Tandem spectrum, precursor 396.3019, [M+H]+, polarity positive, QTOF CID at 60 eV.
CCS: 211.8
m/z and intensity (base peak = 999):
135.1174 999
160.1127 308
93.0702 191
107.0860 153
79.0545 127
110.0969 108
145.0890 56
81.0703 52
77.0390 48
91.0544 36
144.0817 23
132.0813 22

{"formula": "C25H37N3O", "name": "N-(adamantan-1-yl)-2-{4-[(2-methylphenyl)amino]piperidin-1-yl}propanamide", "smiles": "Cc1ccccc1NC1CCN(C(C)C(=O)NC23CC4CC(CC(C4)C2)C3)CC1"}
